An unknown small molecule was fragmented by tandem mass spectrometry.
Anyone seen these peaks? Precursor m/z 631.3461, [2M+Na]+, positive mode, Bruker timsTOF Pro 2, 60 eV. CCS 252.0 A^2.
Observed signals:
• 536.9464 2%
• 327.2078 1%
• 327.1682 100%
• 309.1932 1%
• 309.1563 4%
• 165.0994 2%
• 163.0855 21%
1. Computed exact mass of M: 304.1787
2. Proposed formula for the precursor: C34H48N4NaO6+
3. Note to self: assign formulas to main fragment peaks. 327.1682 C17H24N2NaO3+, 163.0855 C9H11N2O+
4. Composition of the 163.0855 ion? C9H11N2O+
5. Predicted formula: C17H24N2O3
6. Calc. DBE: 7
7. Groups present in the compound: amide, benzene ring, piperidine
8. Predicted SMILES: O(CC(=O)N1CCC(C(=O)NC)CC1)c1cccc(C)c1C
